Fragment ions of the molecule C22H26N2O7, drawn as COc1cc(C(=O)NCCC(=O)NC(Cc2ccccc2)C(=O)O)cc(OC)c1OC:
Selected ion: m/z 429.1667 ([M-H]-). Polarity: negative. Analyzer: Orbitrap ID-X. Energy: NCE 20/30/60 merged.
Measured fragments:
m/z (Th),I,annotation
41.9979,0.512,CNO-
58.0291,0.288,C2H4NO-
147.0438,0.359,C9H7O2-
164.0702,1.000,C9H10NO2-
210.0755,0.829,C10H12NO4-
218.0805,0.446,C12H12NO3-
281.1123,0.257,C13H17N2O5-
429.1639,0.667,C22H25N2O7-
